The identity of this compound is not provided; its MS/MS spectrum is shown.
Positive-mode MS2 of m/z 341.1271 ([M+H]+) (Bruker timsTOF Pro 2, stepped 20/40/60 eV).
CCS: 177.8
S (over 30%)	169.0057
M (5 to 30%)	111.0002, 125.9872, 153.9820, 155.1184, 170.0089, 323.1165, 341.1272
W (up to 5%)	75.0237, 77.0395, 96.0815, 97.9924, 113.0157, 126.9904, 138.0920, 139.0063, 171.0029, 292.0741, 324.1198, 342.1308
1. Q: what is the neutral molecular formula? C16H21ClN2O4
2. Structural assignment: CNC(=O)CC1(O)CCCN(C(=O)c2cc(Cl)ccc2OC)C1
